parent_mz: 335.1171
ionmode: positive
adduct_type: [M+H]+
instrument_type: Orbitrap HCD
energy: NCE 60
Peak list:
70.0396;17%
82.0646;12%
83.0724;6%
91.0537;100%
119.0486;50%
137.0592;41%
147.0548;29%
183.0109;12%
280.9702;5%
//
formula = C15H18N4O3S
smiles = CC(=O)c1cccc(S(=O)(=O)N2CCC(n3nccn3)CC2)c1
